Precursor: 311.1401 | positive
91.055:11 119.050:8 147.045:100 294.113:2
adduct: [M+H]+
formula: C18H18N2O3
fragments: 147.045 C9H7O2+; 119.050 C8H7O+; 91.055 C7H7+
groups: amide; benzene ring
smiles: NC(=O)CCN(C(=O)c1ccc2c(c1)CCO2)c1ccccc1
instrument: Bruker timsTOF Pro 2
collision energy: stepped 20/40/60 eV
ccs: 171.8
